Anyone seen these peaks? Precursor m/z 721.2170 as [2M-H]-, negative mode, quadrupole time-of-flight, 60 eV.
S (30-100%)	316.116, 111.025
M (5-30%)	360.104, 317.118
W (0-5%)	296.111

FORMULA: C19H17F2NO4
FRAGMENTS: 111.025 C6H4FO-
RDBE: 11
SMILES: O=C(O)c1ccc(C(=O)N2CCC(Oc3ccc(F)cc3)CC2)c(F)c1
